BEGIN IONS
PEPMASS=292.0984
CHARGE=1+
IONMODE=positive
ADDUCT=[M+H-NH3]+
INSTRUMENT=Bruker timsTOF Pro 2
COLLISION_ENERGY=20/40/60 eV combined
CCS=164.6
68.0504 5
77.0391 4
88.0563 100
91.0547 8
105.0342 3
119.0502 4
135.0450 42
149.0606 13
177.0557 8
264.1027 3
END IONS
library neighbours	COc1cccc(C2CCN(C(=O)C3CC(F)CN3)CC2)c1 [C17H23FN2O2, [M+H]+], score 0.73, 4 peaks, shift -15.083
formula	C15H17FN2O4
groups	amide, benzene ring, pyrrolidine
smiles	C(Cc1cccc2c1OCO2)C(=O)N1CC(F)CC1C(N)=O
